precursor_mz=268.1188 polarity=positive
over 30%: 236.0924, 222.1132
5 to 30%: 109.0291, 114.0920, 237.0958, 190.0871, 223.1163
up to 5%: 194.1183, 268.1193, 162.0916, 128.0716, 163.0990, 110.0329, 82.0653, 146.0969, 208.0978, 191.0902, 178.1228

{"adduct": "[M+H]+", "formula": "C13H17NO5", "fragments": "236.0924 C12H14NO4+, 222.1132 C12H16NO3+, 190.0871 C11H12NO2+, 114.0920 C6H12NO+, 109.0291 C6H5O2+", "neutral_losses": "CH4O (methanol) to 236.0924, CH2O2 (formic acid (or H2O + CO)) to 222.1132", "groups": "carboxylic acid; amide; methoxy; pyrrolidine; furan", "smiles": "COCC1(C(=O)O)CCCN1C(=O)c1occc1C", "instrument": "Bruker timsTOF Pro 2", "collision_energy": "20 eV", "ccs": "155.5"}
